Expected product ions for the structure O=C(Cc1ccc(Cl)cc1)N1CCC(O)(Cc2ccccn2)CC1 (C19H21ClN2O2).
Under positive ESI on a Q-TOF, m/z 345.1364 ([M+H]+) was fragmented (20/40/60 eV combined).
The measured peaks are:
mass = [125.016,130.065,131.073,143.074,146.097,158.097,175.123,327.126];
intensity = [0.22,0.20,0.18,0.17,0.50,1.00,0.31,0.66];
assignment = ["C7H6Cl+","C9H8N+","C9H9N+","C10H9N+","C10H12N+","C11H12N+","C11H15N2+","C19H20ClN2O+"]
